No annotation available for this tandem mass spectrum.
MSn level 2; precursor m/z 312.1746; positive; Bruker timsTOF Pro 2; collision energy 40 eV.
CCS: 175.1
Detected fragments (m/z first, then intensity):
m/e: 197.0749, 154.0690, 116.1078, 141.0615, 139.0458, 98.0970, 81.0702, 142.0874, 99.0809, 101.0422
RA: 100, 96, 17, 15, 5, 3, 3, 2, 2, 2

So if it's [M+H]+, the molecule itself is 312.1746 - 1.0073 = 311.1673 Da.
Elemental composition C15H25N3O2S (+1.8 ppm, RDBE 5), picked from 25 formulas within 10 ppm.
Working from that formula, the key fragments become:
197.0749 C9H13N2OS+, loss of C6H13NO
154.0690 C8H12NS+, loss of C7H14N2O2
141.0615 C7H11NS+, loss of C8H15N2O2
139.0458 C7H9NS+, loss of C8H17N2O2
116.1078 C6H14NO+, loss of C9H12N2OS
98.0970 C6H12N+, loss of C9H14N2O2S
81.0702 C6H9+, loss of C9H17N3O2S
This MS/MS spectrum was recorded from c1(CC)nc(CCNC(=O)N2CCC(C)C2CO)sc1C, which has the formula C15H25N3O2S.
